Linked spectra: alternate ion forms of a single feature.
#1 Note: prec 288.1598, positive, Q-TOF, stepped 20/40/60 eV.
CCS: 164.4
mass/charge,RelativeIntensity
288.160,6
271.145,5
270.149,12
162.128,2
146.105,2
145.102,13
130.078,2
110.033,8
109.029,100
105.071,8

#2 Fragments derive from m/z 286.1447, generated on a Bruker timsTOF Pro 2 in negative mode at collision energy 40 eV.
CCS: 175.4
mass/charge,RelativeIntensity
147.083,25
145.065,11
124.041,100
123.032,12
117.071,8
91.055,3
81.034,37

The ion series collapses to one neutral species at 287.1525 from 288.1598 as [M+H]+; 287.1520 from 286.1447 as [M-H]-.
{"formula": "C17H21NO3", "fragments": "from the [M+H]+ precursor, 270.149 C17H20NO2+, 145.102 C11H13+, 109.029 C6H5O2+, 105.071 C8H9+", "name": "N-{3-hydroxy-2-[(4-methylphenyl)methyl]propyl}-2-methylfuran-3-carboxamide", "smiles": "Cc1ccc(CC(CO)CNC(=O)c2ccoc2C)cc1"}
